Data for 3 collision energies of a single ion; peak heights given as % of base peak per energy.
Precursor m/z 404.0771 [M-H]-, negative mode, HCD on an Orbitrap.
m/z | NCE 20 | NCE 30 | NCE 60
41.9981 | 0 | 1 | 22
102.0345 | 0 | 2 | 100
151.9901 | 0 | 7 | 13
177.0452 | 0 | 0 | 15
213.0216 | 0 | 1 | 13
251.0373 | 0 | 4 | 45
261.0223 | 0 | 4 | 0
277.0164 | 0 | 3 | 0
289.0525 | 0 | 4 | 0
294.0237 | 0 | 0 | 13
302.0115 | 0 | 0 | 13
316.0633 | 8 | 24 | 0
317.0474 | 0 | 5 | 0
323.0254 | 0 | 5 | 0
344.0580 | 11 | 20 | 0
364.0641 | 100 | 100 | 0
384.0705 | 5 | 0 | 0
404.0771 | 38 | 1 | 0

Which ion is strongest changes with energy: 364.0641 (C20H12ClFN3O-) at the low end, 102.0345 (C7H4N-) at the high end.
Question: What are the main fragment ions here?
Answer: 364.0641 C20H12ClFN3O-; 344.0580 C20H11ClN3O-; 316.0633 C19H11ClN3-; 251.0373 C15H8ClN2-; 213.0216 C12H6ClN2-; 177.0452 C12H5N2-; 151.9901 C7H3ClNO-; 102.0345 C7H4N-
Question: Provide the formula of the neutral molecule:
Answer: C20H15ClF3N3O
Question: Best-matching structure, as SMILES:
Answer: N#Cc1ccc(C2(C3CC3)c3cc(Cl)ccc3NC(=O)N2CC(F)(F)F)cc1
